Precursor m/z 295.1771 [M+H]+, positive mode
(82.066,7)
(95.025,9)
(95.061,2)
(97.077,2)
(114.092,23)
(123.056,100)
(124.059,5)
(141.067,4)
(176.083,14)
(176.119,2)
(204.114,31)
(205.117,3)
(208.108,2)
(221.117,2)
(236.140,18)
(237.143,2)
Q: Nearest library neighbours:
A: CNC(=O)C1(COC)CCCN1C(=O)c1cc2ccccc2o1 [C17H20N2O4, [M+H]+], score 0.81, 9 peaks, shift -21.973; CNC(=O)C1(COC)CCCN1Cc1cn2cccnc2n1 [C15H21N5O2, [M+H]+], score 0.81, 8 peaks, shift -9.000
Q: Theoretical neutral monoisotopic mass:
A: 294.1692
Q: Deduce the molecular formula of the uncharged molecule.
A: C14H22N4O3
Q: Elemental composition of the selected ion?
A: C14H23N4O3+
Q: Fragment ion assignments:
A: 236.140 C12H18N3O2+; 204.114 C11H14N3O+; 176.083 C9H10N3O+; 123.056 C6H7N2O+; 114.092 C6H12NO+
Q: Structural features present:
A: amide, methoxy, pyrrolidine, imidazole
Q: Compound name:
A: 1-(1-ethyl-1H-imidazole-2-carbonyl)-2-(methoxymethyl)-N-methylpyrrolidine-2-carboxamide
Q: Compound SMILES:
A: CCn1ccnc1C(=O)N1CCCC1(COC)C(=O)NC
Q: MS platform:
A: Bruker timsTOF Pro 2
Q: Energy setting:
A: 40 eV
Q: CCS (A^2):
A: 163.2
